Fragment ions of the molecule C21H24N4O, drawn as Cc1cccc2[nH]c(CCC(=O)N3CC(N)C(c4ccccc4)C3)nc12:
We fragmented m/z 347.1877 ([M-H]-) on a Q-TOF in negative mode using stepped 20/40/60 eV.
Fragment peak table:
131.062 11
157.077 52
185.072 28
347.188 100
